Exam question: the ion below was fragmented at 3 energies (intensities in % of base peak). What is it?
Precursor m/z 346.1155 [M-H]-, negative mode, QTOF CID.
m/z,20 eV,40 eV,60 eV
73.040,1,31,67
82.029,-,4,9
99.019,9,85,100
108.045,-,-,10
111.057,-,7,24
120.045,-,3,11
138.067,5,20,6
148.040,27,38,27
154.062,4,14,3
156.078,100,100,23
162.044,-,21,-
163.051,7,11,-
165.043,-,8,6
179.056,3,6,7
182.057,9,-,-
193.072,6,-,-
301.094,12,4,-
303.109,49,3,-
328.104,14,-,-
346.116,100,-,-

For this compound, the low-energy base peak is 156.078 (C6H10N3O2-) and the high-energy base peak is 99.019 (C3H3N2O2-).
{"formula": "C15H17N5O5", "smiles": "Cc1occc1-c1cc(NC(=O)N2CCN(CC(N)=O)C(=O)C2)no1"}
